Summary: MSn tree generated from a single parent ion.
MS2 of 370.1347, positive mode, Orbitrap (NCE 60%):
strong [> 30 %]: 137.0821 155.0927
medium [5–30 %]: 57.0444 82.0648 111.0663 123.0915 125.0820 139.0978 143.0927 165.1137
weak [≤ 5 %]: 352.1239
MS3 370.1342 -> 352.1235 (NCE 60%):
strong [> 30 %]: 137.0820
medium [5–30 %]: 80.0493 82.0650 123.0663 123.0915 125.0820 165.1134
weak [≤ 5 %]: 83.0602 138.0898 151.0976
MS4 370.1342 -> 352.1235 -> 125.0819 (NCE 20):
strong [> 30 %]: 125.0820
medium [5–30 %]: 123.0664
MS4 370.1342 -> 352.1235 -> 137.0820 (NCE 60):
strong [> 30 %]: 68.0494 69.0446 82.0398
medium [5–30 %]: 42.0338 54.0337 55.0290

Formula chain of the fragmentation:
C15H21FN5O3S+ -(H2O)-> C15H19FN5O2S+ -(C10H10FNO2S)-> C5H9N4+
C15H21FN5O3S+ -(H2O)-> C15H19FN5O2S+ -(C9H10FNO2S)-> C6H9N4+
Adduct	[M+H]+
Formula	C15H20FN5O3S
Smiles	CC(O)c1nnc(N2CCN(S(=O)(=O)c3ccc(F)cc3)CC2)n1C
